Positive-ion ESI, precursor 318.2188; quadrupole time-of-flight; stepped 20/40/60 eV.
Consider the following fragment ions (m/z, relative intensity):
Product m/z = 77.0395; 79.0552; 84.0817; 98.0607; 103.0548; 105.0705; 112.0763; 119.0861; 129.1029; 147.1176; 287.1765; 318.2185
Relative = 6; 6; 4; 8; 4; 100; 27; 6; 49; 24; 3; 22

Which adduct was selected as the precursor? [M+H]+. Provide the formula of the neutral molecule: C18H27N3O2. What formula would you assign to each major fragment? 147.1176 C11H15+, 129.1029 C6H13N2O+, 112.0763 C6H10NO+, 105.0705 C8H9+, 98.0607 C5H8NO+. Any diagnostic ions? 84.0817 = tetrahydropyridinium (piperidine type); 77.0395 = phenyl. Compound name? 1-(1-methyl-6-oxopiperidin-3-yl)-3-{[2-(2-methylpropyl)phenyl]methyl}urea. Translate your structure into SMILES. CC(C)Cc1ccccc1CNC(=O)NC1CCC(=O)N(C)C1.
